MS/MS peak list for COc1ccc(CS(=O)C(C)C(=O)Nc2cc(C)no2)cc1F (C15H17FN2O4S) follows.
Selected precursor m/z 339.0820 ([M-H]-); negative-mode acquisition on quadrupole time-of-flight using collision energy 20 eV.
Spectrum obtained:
96.033 2
97.041 89
124.028 5
151.051 4
153.067 6
197.044 14
200.026 100
